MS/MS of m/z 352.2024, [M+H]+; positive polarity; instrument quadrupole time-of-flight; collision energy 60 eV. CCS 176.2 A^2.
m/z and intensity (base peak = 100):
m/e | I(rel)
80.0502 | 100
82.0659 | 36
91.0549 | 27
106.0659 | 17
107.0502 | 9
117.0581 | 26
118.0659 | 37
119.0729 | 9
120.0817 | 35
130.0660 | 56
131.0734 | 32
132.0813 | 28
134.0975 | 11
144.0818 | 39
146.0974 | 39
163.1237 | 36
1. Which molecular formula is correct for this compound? C21H25N3O2
2. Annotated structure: O=C(NCC1CCOc2ccccc21)N1CCC(c2ccncc2)CC1
